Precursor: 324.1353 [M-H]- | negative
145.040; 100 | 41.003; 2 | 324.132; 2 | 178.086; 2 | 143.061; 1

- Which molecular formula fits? C18H19N3O3
- Proposed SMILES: CCOc1ccc(NC(=O)CC2Nc3ccccc3NC2=O)cc1
- Which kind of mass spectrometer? Orbitrap ID-X
- Which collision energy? NCE 20%
